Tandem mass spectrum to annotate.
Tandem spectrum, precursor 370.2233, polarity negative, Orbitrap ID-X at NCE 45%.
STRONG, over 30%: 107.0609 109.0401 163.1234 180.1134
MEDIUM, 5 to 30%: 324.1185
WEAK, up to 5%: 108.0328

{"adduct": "[M-H]-", "formula": "C20H29N5O2", "smiles": "CCC(C)n1ncc(C(=O)Nc2ccnc(OCCN(C)C)c2)c1C1CC1"}
